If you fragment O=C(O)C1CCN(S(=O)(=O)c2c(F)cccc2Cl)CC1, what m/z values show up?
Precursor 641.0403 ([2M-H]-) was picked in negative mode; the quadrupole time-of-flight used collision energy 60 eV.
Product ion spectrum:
| M/Z | rel. int. (%) | label |
| ---: | ---: | ---: |
| 207.965 | 75 | C6H4ClFNO2S- |
| 192.058 | 13 |  |
| 128.991 | 100 | C6H3ClF- |
| 98.931 | 29 |  |
